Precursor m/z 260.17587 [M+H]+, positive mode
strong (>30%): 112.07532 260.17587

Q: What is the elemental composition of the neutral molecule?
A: C15H21N3O
Q: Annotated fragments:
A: 112.07532 C6H10NO+
Q: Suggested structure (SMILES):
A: O=C1CCCN1CCN1CCCC1c1cccnc1
Q: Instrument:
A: Orbitrap ID-X
Q: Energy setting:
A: 20% (normalized)
